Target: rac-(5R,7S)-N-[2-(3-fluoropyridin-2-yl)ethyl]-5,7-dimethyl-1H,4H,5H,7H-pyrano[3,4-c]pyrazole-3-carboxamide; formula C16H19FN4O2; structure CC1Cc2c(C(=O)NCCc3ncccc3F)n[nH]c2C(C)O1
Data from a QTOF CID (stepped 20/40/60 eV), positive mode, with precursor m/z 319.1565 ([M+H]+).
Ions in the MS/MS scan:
m/z (Th): 77.0393,96.0251,112.0566,124.0565,135.0563,141.0833,179.0825,196.1093,301.1468,319.1566
rel_int: 4,3,6,100,39,7,54,9,6,83
ann: -,C5H3FN+,C6H7FN+,C7H7FN+,-,C7H10FN2+,C9H11N2O2+,C9H14N3O2+,C16H18FN4O+,C16H20FN4O2+
